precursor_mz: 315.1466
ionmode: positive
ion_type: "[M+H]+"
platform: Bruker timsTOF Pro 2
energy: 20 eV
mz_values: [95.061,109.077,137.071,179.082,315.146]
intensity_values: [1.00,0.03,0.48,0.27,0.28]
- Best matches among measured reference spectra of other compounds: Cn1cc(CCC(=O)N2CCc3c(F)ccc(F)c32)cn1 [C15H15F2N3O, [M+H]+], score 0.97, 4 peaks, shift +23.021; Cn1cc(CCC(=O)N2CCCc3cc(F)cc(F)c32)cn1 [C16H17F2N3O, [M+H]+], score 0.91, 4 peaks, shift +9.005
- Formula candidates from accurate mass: C14H15FN8 (-3.3 ppm), C16H18N4O3 (+4.6 ppm), C11H18F4N4O2 (+8.7 ppm); 41 CHNOPSFCl formulas within 10 ppm
- Formula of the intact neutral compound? C16H18N4O3
- Write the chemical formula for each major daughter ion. 179.082 C9H11N2O2+, 95.061 C5H7N2+
- In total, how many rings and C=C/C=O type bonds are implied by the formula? 10
- Name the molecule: 3-(2,4-dimethoxyphenyl)-5-[2-(1-methyl-1H-pyrazol-4-yl)ethyl]-1,2,4-oxadiazole
- Can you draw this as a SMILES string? COc1ccc(-c2noc(CCc3cnn(C)c3)n2)c(OC)c1
